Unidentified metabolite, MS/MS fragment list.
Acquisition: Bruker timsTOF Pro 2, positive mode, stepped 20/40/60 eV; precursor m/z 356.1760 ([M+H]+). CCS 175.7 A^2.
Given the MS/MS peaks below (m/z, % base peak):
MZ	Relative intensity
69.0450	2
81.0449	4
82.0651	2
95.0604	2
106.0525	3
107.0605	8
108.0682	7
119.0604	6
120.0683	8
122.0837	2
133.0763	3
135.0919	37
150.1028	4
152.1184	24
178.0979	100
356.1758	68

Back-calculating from [M+H]+, 356.1760 - 1.0073 yields a neutral mass of 355.1687 Da.
Of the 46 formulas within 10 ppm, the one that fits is C15H25N5O3S (+2.6 ppm, RDBE 6).
Interpreting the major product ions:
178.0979 C9H12N3O+, loss of C6H14N2O2S
152.1184 C8H14N3+, loss of C7H12N2O3S
135.0919 C8H11N2+, loss of C7H15N3O3S
120.0683 C7H8N2+, loss of C8H18N3O3S
119.0604 C7H7N2+, loss of C8H19N3O3S
108.0682 C6H8N2+, loss of C9H18N3O3S
107.0605 C6H7N2+, loss of C9H19N3O3S
Interpreted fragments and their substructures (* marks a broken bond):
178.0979 *C(=O)N1CCC(c2ncc[nH]2)CC1
152.1184 *N1CCC(c2ncc[nH]2)CC1
135.0919 *CCC(CC*)c1ncc[nH]1
Assigned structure CS(=O)(=O)N1CCC(CNC(=O)N2CCC(c3ncc[nH]3)CC2)C1; molecular formula C15H25N5O3S.
